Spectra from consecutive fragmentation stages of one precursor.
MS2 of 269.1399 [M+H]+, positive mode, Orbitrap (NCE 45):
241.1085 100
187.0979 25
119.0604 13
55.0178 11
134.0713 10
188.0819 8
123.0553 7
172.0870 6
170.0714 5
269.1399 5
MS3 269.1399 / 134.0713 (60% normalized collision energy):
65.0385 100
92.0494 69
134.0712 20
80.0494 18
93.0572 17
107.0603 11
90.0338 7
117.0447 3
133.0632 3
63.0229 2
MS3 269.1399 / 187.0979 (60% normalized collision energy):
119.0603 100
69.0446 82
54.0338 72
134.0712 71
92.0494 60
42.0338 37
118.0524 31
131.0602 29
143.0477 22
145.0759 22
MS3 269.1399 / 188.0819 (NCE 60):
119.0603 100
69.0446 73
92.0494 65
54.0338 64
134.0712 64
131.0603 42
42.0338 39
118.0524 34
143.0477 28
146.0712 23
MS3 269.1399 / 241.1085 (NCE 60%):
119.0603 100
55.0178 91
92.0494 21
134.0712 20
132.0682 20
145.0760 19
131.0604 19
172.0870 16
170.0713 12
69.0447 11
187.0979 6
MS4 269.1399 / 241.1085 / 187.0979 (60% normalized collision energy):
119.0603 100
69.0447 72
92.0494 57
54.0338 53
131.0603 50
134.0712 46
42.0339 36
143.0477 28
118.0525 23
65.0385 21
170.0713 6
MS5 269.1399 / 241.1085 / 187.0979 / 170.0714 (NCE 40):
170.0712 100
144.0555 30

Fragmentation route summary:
C15H17N4O+, minus C5H6O gives C10H11N4+
C15H17N4O+, minus C2H4 gives C13H13N4O+, minus C3H2O gives C10H11N4+, minus H3N gives C10H8N3+
Formula: C15H16N4O
Smiles: c1ccc2c(c1)ncn2CCc1noc(C2CCC2)n1
